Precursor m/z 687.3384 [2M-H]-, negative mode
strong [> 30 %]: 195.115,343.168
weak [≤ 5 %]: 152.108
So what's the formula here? C19H24N2O4
Structure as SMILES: O=C(NCC(C(=O)O)c1ccccc1)C1CCCN(C(=O)C2CC2)C1
Instrument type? Bruker timsTOF Pro 2
Energy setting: 20/40/60 eV combined
CCS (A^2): 260.4
